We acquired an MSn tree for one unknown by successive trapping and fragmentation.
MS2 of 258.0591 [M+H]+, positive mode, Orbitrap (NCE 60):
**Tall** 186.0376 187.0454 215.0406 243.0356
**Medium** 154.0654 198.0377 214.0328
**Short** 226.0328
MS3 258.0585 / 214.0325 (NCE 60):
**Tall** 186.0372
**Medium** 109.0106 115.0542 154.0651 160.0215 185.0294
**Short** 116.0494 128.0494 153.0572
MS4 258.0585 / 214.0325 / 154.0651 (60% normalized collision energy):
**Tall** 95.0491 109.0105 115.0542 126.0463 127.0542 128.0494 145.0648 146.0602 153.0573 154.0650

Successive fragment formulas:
C14H12NO2S+, minus C2H4O gives C12H8NOS+, minus COS gives C11H8N+
1. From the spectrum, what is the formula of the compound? C14H11NO2S
2. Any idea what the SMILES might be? COc1cc(-c2nc3ccccc3s2)ccc1O
